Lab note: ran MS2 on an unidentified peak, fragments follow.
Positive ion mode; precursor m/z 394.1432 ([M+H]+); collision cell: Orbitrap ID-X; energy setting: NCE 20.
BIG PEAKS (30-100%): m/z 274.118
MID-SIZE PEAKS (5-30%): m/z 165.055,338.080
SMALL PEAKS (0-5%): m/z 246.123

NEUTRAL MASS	393.1358
PRECURSOR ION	C18H24N3O5S+
FRAGMENTS	338.080 C14H16N3O5S+, 274.118 C14H16N3O3+, 165.055 C9H9O3+
NEUTRAL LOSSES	C4H8 (butene) to 338.080
FORMULA	C18H23N3O5S
SMILES	COc1cccc(C(=O)Nc2c3c(nn2C(C)(C)C)CS(=O)(=O)C3)c1OC
